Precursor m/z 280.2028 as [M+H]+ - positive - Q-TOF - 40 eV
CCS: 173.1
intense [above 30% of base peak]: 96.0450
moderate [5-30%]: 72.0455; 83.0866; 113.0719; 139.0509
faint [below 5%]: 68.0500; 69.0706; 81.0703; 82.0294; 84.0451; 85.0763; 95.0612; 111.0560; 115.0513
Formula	C15H25N3O2
Rdbe	5
Smiles	Cc1cc(CNC(=O)NCC2CCCCCCC2)on1
